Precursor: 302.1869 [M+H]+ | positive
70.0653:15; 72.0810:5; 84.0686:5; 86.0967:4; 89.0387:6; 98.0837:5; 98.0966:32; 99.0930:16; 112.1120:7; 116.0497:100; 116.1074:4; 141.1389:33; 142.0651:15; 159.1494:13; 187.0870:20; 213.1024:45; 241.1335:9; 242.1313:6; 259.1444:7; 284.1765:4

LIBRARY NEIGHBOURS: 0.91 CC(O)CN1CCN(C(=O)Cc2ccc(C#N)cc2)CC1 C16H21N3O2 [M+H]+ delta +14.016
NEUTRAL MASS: 301.1790
FORMULA: C17H23N3O2
FRAGMENTS: 213.1024 C13H13N2O+; 141.1389 C8H17N2+; 116.0497 C8H6N+
SMILES: C(#N)c1ccc(CC(=O)N2CCN(CC(O)CC)CC2)cc1
NAME: 4-{2-[4-(2-hydroxybutyl)piperazin-1-yl]-2-oxoethyl}benzonitrile
INSTRUMENT: Bruker timsTOF Pro 2
COLLISION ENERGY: 40 eV
CCS: 177.1
